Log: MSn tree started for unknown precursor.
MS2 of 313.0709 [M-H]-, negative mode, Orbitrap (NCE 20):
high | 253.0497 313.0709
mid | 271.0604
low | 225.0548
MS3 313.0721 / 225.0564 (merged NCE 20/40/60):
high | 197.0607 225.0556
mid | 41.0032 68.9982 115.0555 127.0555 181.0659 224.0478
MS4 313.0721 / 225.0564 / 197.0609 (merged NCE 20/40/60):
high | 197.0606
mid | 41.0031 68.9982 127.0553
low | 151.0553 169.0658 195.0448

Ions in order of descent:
C17H13O6-, minus C3H4O3 gives C14H9O3-, minus CO gives C13H9O2-
Q: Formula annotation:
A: C17H14O6
Q: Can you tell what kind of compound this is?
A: Phenylpropanoids and polyketides > Flavonoids
Q: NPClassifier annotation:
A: Shikimates and Phenylpropanoids > Flavonoids
Q: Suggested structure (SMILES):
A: CC(=O)OC1C(=O)c2c(O)cc(O)cc2OC1c1ccccc1
